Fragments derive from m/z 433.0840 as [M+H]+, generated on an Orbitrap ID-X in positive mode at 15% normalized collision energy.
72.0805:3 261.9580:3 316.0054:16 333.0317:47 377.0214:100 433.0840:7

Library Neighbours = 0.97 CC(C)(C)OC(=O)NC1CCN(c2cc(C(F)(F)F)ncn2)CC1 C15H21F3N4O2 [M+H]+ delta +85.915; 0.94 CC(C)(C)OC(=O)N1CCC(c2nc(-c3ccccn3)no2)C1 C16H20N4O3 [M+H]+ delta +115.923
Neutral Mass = 432.0771
Formula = C14H21IN6O2
Fragments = 377.0214 C10H14IN6O2+; 333.0317 C9H14IN6+; 316.0054 C9H11IN5+
Rdbe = 7
Groups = carbamate, pyrazole, pyrimidine
Smiles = CC(C)(C)OC(=O)NCCCCn1nc(I)c2c(N)ncnc21
Name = tert-Butyl (4-(4-amino-3-iodo-1H-pyrazolo[3,4-d]pyrimidin-1-yl)butyl)carbamate
